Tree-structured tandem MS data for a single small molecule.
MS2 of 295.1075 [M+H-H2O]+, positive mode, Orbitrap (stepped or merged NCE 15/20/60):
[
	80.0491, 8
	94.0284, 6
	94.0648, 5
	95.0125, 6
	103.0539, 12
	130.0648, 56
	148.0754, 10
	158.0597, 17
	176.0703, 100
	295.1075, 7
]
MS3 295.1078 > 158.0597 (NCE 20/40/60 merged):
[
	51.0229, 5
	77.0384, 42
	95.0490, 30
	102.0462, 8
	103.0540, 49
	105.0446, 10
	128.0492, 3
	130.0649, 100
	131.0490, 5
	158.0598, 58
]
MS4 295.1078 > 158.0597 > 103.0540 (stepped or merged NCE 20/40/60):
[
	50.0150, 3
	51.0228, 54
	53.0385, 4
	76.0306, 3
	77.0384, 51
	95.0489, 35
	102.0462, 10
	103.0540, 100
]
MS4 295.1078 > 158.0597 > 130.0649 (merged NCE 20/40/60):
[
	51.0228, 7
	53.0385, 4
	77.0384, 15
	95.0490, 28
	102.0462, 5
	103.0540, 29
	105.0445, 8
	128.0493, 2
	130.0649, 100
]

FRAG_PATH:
C17H15N2O3+ -(C7H7NO2)-> C10H8NO+ -(C2HNO)-> C8H7+
C17H15N2O3+ -(C7H7NO2)-> C10H8NO+ -(CO)-> C9H8N+
FORMULA	C17H16N2O4
SMILES	O=C(NCC(O)c1ccc(-c2ccco2)o1)Nc1ccccc1
